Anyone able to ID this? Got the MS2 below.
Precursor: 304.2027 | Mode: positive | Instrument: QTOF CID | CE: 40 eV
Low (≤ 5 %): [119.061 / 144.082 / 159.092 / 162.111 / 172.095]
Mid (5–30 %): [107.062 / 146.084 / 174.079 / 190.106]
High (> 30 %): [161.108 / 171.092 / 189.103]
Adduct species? [M+H]+
What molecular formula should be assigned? C17H25N3O2
Structure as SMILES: CC1CN(c2ccccn2)CC1C(=O)N(C)CC1CC(O)C1
Record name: (3S,4S)-N-[(3-hydroxycyclobutyl)methyl]-N,4-dimethyl-1-(pyridin-2-yl)pyrrolidine-3-carboxamide
